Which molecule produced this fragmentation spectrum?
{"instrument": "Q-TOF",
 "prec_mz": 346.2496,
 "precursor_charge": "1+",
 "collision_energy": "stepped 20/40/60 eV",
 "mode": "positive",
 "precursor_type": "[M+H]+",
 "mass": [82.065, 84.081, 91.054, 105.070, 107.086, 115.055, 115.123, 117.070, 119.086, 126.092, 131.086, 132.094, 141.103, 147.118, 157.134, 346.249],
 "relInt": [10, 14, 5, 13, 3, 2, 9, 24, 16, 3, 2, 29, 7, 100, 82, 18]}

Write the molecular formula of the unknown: C20H31N3O2
Give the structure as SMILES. CC(=O)N1CCC(CN(C)C(=O)NCc2ccc(C(C)(C)C)cc2)C1
